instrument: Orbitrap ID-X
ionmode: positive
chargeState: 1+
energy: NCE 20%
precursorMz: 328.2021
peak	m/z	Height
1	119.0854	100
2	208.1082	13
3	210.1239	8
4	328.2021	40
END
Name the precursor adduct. [M+H]+
Possible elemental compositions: C10H27FN7O2P (+0.1 ppm), C11H27ClFN7O (-0.4 ppm), C19H25N3O2 (+0.4 ppm), C14H26ClN7 (+3.1 ppm); 13 CHNOPSFCl formulas within 5 ppm
Elemental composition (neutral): C19H25N3O2
Assigned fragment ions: 210.1239 C10H16N3O2+, 208.1082 C10H14N3O2+, 119.0854 C9H11+
Q: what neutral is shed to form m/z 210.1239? C9H10
In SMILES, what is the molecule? Cc1nc(C(=O)N2CCN(Cc3ccc(C)c(C)c3)CC2)c(C)o1
Which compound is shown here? 1-(2,5-DIMETHYL-1,3-OXAZOLE-4-CARBONYL)-4-[(3,4-DIMETHYLPHENYL)METHYL]PIPERAZINE
